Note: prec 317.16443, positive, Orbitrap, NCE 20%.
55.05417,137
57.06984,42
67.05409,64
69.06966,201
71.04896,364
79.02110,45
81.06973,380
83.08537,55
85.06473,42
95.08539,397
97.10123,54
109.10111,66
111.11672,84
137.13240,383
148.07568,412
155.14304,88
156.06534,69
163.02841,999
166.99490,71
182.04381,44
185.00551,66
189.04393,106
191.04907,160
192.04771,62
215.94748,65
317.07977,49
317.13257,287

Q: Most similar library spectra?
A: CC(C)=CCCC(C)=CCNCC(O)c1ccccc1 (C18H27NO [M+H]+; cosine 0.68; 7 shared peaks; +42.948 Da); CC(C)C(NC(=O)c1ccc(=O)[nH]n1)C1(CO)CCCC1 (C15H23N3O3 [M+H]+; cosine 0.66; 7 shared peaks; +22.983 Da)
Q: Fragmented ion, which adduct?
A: [M+H]+
Q: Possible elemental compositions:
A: C13H24N4O3S (+0.8 ppm), C11H26F2N4S2 (+1.4 ppm), C14H17FN8 (+3.6 ppm), C10H22F2N4O5 (+4.2 ppm); 16 CHNOPSFCl formulas within 5 ppm
Q: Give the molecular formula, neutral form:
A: C13H24N4O3S
Q: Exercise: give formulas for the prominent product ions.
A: 163.02841 C3H7N4O2S+, 137.13240 C10H17+, 95.08539 C7H11+
Q: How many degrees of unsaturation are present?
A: 4
Q: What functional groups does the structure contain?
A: sulfonamide
Q: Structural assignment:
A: CCC(CC)C1CC(NS(=O)(=O)c2cn(C)nn2)CCO1
